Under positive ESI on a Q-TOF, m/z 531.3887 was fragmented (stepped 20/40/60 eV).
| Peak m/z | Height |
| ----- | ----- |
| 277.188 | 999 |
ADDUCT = [2M+Na]+
FORMULA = C14H26N2O2
FRAGMENTS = 277.188 C14H26N2NaO2+
